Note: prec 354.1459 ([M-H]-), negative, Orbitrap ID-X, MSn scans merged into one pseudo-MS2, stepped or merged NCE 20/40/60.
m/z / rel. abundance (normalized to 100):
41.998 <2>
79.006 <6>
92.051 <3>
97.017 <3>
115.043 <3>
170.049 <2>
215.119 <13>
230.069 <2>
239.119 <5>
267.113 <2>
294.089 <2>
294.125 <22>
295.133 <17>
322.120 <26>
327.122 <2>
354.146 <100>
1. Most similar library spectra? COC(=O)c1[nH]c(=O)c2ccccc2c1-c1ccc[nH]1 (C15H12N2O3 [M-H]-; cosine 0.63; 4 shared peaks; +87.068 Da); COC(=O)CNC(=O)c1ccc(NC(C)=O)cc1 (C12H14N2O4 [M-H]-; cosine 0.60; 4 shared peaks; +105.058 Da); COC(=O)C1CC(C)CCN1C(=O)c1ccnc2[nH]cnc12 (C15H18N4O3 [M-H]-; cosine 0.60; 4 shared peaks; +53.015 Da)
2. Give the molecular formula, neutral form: C19H21N3O4
3. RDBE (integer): 11
4. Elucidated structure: COC(=O)Cc1cc(=O)n(-c2ccc(C(=O)N3C4CCC3CC4)cc2)[nH]1
